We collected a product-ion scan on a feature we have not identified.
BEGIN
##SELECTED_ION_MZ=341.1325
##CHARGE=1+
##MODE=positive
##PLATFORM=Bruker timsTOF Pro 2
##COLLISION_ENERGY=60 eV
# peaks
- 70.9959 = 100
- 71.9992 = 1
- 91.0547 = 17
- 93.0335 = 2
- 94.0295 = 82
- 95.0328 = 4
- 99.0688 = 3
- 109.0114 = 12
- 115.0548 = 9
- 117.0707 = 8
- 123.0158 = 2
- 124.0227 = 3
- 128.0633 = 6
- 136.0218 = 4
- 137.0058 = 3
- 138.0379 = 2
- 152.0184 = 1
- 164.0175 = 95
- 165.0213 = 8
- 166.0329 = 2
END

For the [M+H]+ case the neutral comes to 341.1325 - 1.0073 = 340.1252 Da.
Formula: C19H20N2O2S, +2.0 ppm, RDBE 11 (one of 70 candidates at 10 ppm).
Reading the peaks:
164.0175 C8H6NOS+, loss of C11H15NO
136.0218 C7H6NS+, loss of C12H15NO2
128.0633 C10H8+, loss of C9H13N2O2S
117.0707 C9H9+, loss of C10H12N2O2S
115.0548 C9H7+, loss of C10H14N2O2S
91.0547 C7H7+, loss of C12H14N2O2S; benzyl/tropylium
ID: c1ccc(CC2CN(Cc3csc(-c4ccoc4)n3)CCO2)cc1  FORMULA: C19H20N2O2S
